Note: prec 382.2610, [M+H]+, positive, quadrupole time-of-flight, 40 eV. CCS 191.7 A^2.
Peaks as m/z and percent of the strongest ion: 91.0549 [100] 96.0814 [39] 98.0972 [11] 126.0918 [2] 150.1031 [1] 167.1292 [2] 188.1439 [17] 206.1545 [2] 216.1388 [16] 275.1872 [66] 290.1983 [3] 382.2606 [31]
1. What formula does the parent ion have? C22H32N5O+
2. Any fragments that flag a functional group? 91.0549 = benzyl/tropylium
3. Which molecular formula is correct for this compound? C22H31N5O
4. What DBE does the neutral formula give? 10
5. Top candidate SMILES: CC1(C(=O)N2CCC(Cn3cncn3)CC2)CCN(Cc2ccccc2)CC1
6. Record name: 1-benzyl-4-methyl-4-{4-[(1H-1,2,4-triazol-1-yl)methyl]piperidine-1-carbonyl}piperidine
